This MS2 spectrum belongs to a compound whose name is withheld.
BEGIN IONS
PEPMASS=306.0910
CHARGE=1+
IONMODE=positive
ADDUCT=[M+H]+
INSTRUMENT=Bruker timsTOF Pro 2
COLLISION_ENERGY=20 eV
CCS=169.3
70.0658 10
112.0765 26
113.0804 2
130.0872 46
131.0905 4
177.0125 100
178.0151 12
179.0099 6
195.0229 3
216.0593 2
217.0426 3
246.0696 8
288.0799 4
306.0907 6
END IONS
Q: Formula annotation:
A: C14H15N3O3S
Q: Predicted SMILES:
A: O=C(O)CCN(C(=O)c1cc(-c2cccs2)[nH]n1)C1CC1
